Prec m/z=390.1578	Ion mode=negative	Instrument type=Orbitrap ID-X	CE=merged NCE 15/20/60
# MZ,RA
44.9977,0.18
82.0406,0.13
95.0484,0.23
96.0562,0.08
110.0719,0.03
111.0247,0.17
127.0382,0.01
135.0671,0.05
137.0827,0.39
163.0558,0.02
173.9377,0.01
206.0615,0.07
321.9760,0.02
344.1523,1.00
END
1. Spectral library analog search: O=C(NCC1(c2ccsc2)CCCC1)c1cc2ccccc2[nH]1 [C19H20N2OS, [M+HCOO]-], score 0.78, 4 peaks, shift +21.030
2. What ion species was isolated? [M+HCOO]-
3. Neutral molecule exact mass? 345.1601
4. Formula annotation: C17H20FN5O2
5. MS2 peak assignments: 344.1523 C17H19FN5O2-; 137.0827 C6H9N4-; 111.0247 C6H4FO-; 95.0484 C4H5N3-; 82.0406 C3H4N3-
6. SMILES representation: Cc1nc2n(n1)CCN(C(=O)NC1CCCOc3cc(F)ccc31)C2
